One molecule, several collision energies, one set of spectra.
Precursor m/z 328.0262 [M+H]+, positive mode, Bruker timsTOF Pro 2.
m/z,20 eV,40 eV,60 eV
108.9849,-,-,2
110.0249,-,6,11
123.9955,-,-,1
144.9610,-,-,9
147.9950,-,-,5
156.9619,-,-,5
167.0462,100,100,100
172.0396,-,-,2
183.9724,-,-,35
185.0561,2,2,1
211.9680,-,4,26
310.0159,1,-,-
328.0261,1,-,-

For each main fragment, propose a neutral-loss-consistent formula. 110.0249 C5H4NO2+. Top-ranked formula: C13H11Cl2N3O3. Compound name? N-(2,3-dichlorophenyl)-1,3-dimethyl-2,4-dioxo-1,2,3,4-tetrahydropyrimidine-5-carboxamide. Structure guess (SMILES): Clc1c(Cl)cccc1NC(=O)c1cn(C)c(=O)n(C)c1=O.
